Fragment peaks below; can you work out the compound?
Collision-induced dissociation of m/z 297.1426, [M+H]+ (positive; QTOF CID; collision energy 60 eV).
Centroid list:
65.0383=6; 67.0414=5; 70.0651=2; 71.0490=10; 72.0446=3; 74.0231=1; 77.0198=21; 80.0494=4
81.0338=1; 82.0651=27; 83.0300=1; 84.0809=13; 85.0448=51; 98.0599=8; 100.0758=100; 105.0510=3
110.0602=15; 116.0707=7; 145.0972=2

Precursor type [M+H]+; M(neutral) = 297.1426 - 1.0073 = 296.1353 Da.
Elemental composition C12H19F3N2O3 (+1.8 ppm, RDBE 3), picked from 26 formulas within 10 ppm.
Assign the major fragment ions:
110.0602 C6H8NO+, loss of C6H12F3NO2
100.0758 C5H10NO+, loss of C7H10F3NO2
85.0448 C5H6F+, loss of C7H14F2N2O3
82.0651 C5H8N+, loss of C7H12F3NO3
77.0198 C3H3F2+, loss of C9H17FN2O3
Each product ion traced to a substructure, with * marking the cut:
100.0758 *N1CCCC(*)(O)C1
Compound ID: 3-hydroxy-1-(4,4,4-trifluoro-3,3-dimethylbutanoyl)piperidine-3-carboxamide; molecular formula C12H19F3N2O3; SMILES CC(C)(CC(=O)N1CCCC(O)(C(N)=O)C1)C(F)(F)F
